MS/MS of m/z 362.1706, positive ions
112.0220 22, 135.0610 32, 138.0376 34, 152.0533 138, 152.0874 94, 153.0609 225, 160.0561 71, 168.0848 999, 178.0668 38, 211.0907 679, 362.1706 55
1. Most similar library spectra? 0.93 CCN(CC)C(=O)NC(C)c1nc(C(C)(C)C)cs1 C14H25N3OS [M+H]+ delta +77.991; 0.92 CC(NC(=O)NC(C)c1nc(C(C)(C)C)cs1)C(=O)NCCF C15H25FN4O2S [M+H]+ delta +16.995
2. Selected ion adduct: [M+H]+
3. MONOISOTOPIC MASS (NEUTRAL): 361.1624
4. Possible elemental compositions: C19H24FN3OS (+2.5 ppm), C21H25ClFNO (+6.8 ppm), C11H23ClF3N7O (+7.9 ppm), C19H21F2N3O2 (+8.7 ppm); 67 CHNOPSFCl formulas within 10 ppm
5. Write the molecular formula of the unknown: C19H24FN3OS
6. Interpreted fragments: 211.0907 C10H15N2OS+, 153.0609 C8H11NS+, 152.0533 C8H10NS+
7. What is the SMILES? c1sc(C(C)NC(=O)N2CCc3cc(F)ccc3C2)nc1C(C)(C)C
8. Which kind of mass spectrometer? Bruker timsTOF Pro 2
9. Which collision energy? stepped 20/40/60 eV
10. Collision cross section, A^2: 190.4
